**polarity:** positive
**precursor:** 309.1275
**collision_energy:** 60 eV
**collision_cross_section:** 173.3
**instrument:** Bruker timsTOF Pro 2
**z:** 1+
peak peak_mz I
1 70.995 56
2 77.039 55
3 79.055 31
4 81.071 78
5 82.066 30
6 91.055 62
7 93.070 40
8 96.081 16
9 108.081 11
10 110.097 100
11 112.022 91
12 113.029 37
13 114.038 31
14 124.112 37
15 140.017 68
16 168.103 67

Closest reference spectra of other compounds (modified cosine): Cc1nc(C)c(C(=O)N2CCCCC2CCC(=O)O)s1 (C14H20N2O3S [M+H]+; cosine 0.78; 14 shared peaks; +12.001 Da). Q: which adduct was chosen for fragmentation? [M+H]+. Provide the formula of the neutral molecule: C15H20N2O3S. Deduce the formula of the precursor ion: C15H21N2O3S+. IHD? 7. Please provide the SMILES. COC(=O)C1C2CCCC2CN1C(=O)c1sc(C)nc1C.
